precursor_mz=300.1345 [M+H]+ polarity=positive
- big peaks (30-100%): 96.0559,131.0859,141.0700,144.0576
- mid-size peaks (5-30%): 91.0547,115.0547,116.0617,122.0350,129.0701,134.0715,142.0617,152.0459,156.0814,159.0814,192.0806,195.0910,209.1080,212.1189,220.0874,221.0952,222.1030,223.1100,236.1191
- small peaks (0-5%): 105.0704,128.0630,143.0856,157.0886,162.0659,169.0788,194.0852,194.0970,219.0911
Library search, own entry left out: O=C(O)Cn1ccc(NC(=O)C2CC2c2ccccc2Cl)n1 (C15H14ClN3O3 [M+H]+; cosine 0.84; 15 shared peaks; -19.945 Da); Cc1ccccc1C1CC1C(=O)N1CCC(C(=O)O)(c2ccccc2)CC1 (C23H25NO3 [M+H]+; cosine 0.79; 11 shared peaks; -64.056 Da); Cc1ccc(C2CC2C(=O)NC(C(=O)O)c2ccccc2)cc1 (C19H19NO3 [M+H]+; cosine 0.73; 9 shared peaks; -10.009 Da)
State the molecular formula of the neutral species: C16H17N3O3
Give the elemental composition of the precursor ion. C16H18N3O3+
Peak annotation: 144.0576 C8H6N3+; 141.0700 C11H9+; 131.0859 C10H11+; 122.0350 C5H4N3O+; 96.0559 C4H6N3+
What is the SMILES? Cc1ccccc1C1CC1C(=O)Nc1ccn(CC(=O)O)n1
Which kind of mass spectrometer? Bruker timsTOF Pro 2
Collision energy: 40 eV
CCS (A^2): 176.3
